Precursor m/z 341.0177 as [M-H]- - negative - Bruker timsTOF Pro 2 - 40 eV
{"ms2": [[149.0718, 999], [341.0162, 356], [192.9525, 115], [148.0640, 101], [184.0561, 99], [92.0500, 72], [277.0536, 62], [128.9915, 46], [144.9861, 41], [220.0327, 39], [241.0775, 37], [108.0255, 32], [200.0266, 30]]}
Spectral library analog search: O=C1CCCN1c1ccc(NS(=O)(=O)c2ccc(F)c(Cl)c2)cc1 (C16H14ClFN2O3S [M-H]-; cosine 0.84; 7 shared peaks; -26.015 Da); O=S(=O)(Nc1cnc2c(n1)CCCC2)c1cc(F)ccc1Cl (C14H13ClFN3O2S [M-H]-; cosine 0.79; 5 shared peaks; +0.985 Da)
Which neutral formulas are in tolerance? C14H12ClFN2O3S (+2.5 ppm), C13H15N2O3PS2 (-3.5 ppm), C8H13F3O9S (+5.1 ppm), C15H7FN4O3S (+7.9 ppm); 141 CHNOPSFCl formulas within 10 ppm
What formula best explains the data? C14H12ClFN2O3S
What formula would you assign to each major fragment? 149.0718 C8H9N2O-, 148.0640 C8H8N2O-, 128.9915 C6H3ClF-, 92.0500 C6H6N-
Assigned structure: CNC(=O)c1cccc(NS(=O)(=O)c2ccc(F)c(Cl)c2)c1
